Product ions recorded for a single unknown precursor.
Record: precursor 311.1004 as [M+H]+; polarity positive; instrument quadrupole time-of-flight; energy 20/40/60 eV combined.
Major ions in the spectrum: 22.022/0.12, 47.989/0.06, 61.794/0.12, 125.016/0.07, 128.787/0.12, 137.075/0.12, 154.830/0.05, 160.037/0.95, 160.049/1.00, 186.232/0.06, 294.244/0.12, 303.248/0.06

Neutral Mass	310.0929
Precursor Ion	C15H14F3N2O2+
Fragments	160.037 C7H5F3N+
Formula	C15H13F3N2O2
Rdbe	9
Groups	amide, methoxy, aniline nitrogen, benzene ring, aryl fluoride
Smiles	COc1ccc(NC(=O)CNc2c(F)cc(F)cc2F)cc1
